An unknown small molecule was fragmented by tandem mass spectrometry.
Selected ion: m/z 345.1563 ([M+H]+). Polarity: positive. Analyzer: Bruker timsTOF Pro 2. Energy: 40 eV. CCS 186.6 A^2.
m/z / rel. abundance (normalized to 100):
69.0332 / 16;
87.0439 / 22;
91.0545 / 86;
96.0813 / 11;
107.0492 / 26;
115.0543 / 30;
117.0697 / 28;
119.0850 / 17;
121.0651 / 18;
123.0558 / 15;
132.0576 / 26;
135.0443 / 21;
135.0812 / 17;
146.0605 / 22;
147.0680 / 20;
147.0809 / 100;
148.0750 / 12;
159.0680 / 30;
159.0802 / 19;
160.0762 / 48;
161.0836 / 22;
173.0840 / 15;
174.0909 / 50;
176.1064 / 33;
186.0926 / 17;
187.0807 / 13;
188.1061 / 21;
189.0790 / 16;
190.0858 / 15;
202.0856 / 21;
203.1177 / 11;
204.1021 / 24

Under [M+H]+, neutral M equals 345.1563 - 1.0073 = 344.1490 Da.
For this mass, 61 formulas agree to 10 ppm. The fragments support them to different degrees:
C10H20N10O2S -0.3 ppm, 100%
C17H20N4O4 +1.7 ppm, 100%
C11H21N8O3P +4.7 ppm, 100%
Candidate C17H20N4O4 preferred (+1.7 ppm, RDBE 10); candidates such as C10H20N10O2S achieve the same coverage only with more heteroatom kinds.
Reading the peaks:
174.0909 C11H12NO+, loss of C6H9N3O3
160.0762 C10H10NO+, loss of C7H11N3O3
159.0680 C8H7N4+, loss of C9H14O4
147.0809 C10H11O+, loss of C7H10N4O3
117.0697 C9H9+, loss of C8H12N4O4
115.0543 C9H7+, loss of C8H14N4O4
91.0545 C7H7+, loss of C10H14N4O4
Fragmentation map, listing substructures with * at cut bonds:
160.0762 *NC1(c2ccc(OC)cc2)CC1
147.0809 *C1(c2ccc(OC)cc2)CC1
117.0697 *c1ccc(C2(*)CC2)cc1
115.0543 *c1ccc(C2(*)CC2)cc1
The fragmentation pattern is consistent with COc1ccc(C2(NC(=O)c3cn(C4COCC4O)nn3)CC2)cc1, formula C17H20N4O4.
